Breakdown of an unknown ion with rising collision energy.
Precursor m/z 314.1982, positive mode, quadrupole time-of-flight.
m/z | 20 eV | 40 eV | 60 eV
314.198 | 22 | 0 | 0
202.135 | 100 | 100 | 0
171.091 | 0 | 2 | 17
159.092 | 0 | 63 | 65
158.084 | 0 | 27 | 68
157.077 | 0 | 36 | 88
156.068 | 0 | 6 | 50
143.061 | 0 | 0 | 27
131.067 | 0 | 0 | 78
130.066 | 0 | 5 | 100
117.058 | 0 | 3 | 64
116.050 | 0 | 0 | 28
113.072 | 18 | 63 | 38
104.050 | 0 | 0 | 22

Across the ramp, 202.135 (C12H16N3+) is the base peak at the low end and 130.066 (C9H8N+) at the high end.
1. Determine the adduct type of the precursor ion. [M+H]+
2. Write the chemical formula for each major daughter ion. 202.135 C12H16N3+, 171.091 C11H11N2+, 159.092 C10H11N2+, 158.084 C10H10N2+, 157.077 C10H9N2+, 156.068 C10H8N2+, 143.061 C9H7N2+, 130.066 C9H8N+
3. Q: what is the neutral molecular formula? C17H23N5O
4. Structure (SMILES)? N(C(=O)N1CCN(c2cccc3[nH]ccc23)CC1)C1CCNC1
